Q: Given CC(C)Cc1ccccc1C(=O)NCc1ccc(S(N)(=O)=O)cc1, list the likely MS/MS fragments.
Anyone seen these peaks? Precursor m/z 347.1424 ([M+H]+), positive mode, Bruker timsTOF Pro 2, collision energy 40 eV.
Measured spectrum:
91.0544 <153>; 106.0654 <999>; 107.0493 <282>; 128.0622 <98>; 143.0862 <876>; 161.0966 <315>; 170.0273 <99>; 176.1077 <111>
